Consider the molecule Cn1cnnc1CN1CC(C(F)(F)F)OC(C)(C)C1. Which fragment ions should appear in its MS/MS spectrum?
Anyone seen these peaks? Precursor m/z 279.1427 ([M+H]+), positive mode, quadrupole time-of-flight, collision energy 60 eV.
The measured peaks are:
196.095 100
124.038 89
140.032 80
138.053 65
154.048 61
180.064 45
166.085 41
126.053 38
74.041 30
112.037 27
142.048 26
104.031 25
77.021 17
166.048 14
82.066 14
84.082 13
181.072 12
78.016 12
84.057 11
92.032 10
